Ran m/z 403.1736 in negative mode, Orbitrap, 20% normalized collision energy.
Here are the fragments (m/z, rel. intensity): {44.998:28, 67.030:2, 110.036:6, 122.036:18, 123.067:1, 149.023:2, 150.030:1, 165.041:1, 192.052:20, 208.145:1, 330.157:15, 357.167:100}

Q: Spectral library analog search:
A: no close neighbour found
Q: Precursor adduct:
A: [M+HCOO]-
Q: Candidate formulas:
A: C17H22N6O3 (+0.2 ppm), C13H27FN2O8 (+0.7 ppm), C10H28ClN8O2P (-2.1 ppm), C13H26F3N4O2P (+2.4 ppm), C11H23N10O2P (+3.0 ppm); 32 CHNOPSFCl formulas within 5 ppm
Q: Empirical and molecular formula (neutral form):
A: C17H22N6O3
Q: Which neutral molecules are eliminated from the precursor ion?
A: CH2O2 (formic acid from the adduct) to 357.167
Q: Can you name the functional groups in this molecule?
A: amide; lactam; pyrazole
Q: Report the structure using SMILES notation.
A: O=C(Cn1ncn2nccc2c1=O)NC1CC(=O)N(C2CCCCC2)C1
